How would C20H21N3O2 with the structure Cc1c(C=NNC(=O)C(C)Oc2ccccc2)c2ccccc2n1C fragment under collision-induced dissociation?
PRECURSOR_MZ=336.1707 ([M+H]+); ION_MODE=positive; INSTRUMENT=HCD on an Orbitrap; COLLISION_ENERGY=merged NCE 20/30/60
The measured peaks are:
156.068 : 37% C10H8N2+; 157.075 : 23% C10H9N2+; 170.084 : 13% C11H10N2+; 171.092 : 47% C11H11N2+; 172.099 : 61% C11H12N2+; 214.134 : 100% C13H16N3+; 242.129 : 24% C14H16N3O+; 336.171 : 98% C20H22N3O2+
